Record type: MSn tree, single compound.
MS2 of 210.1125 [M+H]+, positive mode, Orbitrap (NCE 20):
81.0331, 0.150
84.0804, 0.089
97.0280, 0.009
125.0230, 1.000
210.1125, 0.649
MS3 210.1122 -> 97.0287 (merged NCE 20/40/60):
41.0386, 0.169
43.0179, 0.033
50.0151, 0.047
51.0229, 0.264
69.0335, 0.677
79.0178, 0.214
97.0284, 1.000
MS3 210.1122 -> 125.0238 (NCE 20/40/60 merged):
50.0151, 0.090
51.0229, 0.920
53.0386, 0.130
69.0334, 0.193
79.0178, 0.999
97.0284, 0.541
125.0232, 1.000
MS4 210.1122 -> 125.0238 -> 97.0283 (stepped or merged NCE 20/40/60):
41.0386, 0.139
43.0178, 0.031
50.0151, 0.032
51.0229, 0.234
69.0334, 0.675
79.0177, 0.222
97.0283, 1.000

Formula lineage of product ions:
C11H16NO3+ -(C6H11NO)-> C5H5O2+
C11H16NO3+ -(C5H11N)-> C6H5O3+ -(CO)-> C5H5O2+
Formula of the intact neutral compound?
C11H15NO3
Suggested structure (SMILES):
O=C(O)c1ccc(CN2CCCCC2)o1
